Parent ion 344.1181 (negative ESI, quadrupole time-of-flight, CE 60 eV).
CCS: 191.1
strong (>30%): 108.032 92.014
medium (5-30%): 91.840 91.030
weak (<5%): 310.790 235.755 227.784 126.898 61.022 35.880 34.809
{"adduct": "[M-H]-", "formula": "C18H20ClN3O2", "smiles": "C(N)(=O)c1ccc(C(=O)N2CCCC2(C)Cc2cccc(Cl)c2)[nH]1", "name": "5-{2-[(3-chlorophenyl)methyl]-2-methylpyrrolidine-1-carbonyl}-1H-pyrrole-2-carboxamide"}
